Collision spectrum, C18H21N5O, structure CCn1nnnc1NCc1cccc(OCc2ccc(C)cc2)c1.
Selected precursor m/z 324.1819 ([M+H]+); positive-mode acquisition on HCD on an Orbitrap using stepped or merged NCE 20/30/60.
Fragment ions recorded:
m/z	Relative
79.0539	5
103.0538	2
104.0617	2
105.0696	100
107.0488	13
117.0695	2
183.1167	2
211.1119	28
220.1195	4
253.1336	4
266.1178	3
281.1659	2
324.1821	44
